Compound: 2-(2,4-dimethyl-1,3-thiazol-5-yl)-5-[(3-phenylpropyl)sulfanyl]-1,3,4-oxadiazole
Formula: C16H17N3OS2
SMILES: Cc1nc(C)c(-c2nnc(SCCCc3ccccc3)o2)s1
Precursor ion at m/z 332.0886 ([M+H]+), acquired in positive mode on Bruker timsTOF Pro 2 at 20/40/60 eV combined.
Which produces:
- 332.0892;100 = C16H18N3OS2+
- 91.0544;99 = C7H7+
- 155.0280;21
- 214.0109;19 = C7H8N3OS2+
- 70.9952;14 = C3H3S+
- 70.0289;12
- 139.0328;12
- 114.0012;11 = C4H4NOS+
- 85.9697;9 = C2NOS+
- 182.0390;8 = C7H8N3OS+
- 113.0289;7 = C5H7NS+
- 119.0860;7 = C9H11+
